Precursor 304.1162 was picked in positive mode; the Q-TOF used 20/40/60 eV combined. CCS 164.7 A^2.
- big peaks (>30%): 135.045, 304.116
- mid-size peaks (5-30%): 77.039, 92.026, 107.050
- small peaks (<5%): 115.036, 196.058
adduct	[M+H]+
formula	C14H16F3NO3
groups	amide; alcohol; methoxy; benzene ring; piperidine; trifluoromethyl
smiles	COc1ccc(C(=O)N2CCC(O)(C(F)(F)F)CC2)cc1
